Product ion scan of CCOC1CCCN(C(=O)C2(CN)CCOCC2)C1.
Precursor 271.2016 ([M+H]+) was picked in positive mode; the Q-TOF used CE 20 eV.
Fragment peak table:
Dominant	130.123
Intermediate	271.203 254.176 84.082
Minor	224.165 142.124 114.092 113.061
CCS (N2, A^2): 163.2
